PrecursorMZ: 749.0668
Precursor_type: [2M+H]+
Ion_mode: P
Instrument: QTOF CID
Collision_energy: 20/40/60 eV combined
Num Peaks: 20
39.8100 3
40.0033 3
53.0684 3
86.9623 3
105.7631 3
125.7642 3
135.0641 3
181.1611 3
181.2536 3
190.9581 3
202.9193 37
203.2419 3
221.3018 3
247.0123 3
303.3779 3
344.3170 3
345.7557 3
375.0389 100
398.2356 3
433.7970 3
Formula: C14H19BrN2O3S
Rdbe: 6
Smiles: CC(CS(=O)(=O)c1ccc(Br)cc1)C(=O)N1CCC(N)C1
